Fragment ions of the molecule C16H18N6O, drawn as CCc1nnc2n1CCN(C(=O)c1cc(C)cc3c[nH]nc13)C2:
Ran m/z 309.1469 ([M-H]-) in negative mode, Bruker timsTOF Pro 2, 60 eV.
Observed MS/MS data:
131.061 100
130.054 15
200.085 2
